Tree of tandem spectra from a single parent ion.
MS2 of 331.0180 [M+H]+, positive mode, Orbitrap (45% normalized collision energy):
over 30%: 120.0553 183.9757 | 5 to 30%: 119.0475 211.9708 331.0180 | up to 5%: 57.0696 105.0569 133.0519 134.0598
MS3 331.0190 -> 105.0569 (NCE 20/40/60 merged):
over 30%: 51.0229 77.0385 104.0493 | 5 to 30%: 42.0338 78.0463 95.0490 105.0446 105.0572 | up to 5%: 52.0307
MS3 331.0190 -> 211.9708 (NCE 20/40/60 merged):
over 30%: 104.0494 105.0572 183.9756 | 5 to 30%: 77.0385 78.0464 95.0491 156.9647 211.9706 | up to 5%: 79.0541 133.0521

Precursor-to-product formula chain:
C14H12BrN4O+ -(C7H5BrN3O)-> C7H7N+
C14H12BrN4O+ -(C6H5N3)-> C8H7BrNO+
Deduce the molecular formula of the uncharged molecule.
C14H11BrN4O
SMILES:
Cc1ccc(NC(=O)c2ccc3nccn3n2)c(Br)c1
